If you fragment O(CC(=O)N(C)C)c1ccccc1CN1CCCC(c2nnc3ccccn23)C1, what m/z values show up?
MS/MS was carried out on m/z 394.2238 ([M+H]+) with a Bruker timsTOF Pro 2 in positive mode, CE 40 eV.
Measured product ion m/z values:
121.065 100 C8H9O+
164.107 46 C10H14NO+
192.102 42 C11H14NO2+
86.060 38 C4H8NO+
91.054 12 C7H7+
394.224 6 C22H28N5O2+
93.070 6 C7H9+
136.112 2 C9H14N+
172.088 2 C10H10N3+
Ion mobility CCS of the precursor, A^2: 197.4
